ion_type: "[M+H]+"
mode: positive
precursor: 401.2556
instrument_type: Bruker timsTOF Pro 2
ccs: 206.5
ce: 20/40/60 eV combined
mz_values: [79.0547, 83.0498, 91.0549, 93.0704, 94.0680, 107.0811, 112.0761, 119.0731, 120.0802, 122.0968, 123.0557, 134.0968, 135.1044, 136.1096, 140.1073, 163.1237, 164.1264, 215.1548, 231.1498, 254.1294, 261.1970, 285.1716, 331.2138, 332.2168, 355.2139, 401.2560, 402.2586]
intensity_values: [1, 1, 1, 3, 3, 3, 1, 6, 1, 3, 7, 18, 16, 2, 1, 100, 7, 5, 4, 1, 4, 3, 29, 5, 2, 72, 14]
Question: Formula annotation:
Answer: C22H32N4O3
Question: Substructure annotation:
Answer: tertiary amine, pyridine, piperidine
Question: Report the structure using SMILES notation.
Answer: C1(c2noc(C3(OCC)CCN(Cc4cccc(C(C)C)n4)CC3)n2)CCCO1
